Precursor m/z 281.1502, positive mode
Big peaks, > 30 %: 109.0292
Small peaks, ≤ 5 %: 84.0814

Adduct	[M+H]+
Neutral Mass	280.1423
Formula	C14H20N2O4
Fragments	109.0292 C6H5O2+
Diagnostic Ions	84.0814 = tetrahydropyridinium (piperidine type)
Smiles	CCOC(=O)N1CCC(NC(=O)c2ccoc2C)CC1
Name	ethyl 4-(2-methylfuran-3-amido)piperidine-1-carboxylate
Instrument	Bruker timsTOF Pro 2
Collision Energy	40 eV
Ccs	163.4
